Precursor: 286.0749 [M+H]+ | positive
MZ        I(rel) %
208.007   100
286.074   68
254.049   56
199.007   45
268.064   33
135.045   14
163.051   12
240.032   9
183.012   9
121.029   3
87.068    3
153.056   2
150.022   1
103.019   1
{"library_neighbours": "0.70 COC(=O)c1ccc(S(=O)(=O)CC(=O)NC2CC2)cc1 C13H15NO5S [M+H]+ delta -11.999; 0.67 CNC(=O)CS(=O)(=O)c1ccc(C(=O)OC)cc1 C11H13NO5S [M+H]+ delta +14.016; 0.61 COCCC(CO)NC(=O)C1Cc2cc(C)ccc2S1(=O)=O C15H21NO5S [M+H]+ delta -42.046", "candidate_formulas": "C12H15NO5S (+1.9 ppm), C15H12ClN3O (+2.6 ppm), C14H17Cl2NO (-3.8 ppm), C9H19NO5S2 (-10.0 ppm); 35 CHNOPSFCl formulas within 10 ppm", "formula": "C12H15NO5S", "precursor_ion": "C12H16NO5S+", "neutral_losses": "CH4O (methanol) to 254.049", "groups": "ester; amide; sulfone; methoxy; benzene ring", "smiles": "CCNC(=O)CS(=O)(=O)c1ccc(C(=O)OC)cc1", "name": "methyl 4-[(ethylcarbamoyl)methanesulfonyl]benzoate", "instrument": "Bruker timsTOF Pro 2", "collision_energy": "20 eV"}
